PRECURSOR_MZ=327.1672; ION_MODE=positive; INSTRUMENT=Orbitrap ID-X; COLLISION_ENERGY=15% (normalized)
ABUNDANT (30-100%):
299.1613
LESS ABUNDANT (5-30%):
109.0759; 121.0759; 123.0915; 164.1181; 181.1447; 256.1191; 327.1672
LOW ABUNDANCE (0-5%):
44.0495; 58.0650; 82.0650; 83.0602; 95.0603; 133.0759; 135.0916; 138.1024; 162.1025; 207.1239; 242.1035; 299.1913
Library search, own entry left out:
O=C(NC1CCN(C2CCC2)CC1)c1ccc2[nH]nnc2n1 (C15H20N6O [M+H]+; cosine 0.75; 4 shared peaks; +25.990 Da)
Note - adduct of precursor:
[M+H]+
State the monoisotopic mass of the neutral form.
326.1604
Candidate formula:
C15H18N8O
What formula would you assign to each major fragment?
207.1239 C10H15N4O+, 181.1447 C9H17N4+, 164.1181 C9H14N3+, 162.1025 C9H12N3+, 123.0915 C7H11N2+, 121.0759 C7H9N2+, 109.0759 C6H9N2+
Present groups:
amide, tertiary amine, pyridine, pyrrolidine, imidazole
2D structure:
CN1CC(NC(=O)c2ccn3nnnc3c2)C(c2cncn2C)C1
